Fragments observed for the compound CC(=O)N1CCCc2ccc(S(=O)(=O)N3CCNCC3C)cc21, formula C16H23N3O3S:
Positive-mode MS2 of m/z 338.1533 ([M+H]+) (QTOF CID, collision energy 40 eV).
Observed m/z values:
m/z 70.066[0.07] [C4H8N+]; 85.077[1.00] [C4H9N2+]; 99.092[0.39] [C5H11N2+]; 132.081[0.09] [C9H10N+]; 146.061[0.16] [C9H8NO+]; 174.092[0.40] [C11H12NO+]; 222.059[0.05] [C11H12NO2S+]; 296.144[0.05] [C14H22N3O2S+]; 338.154[0.06] [C16H24N3O3S+].
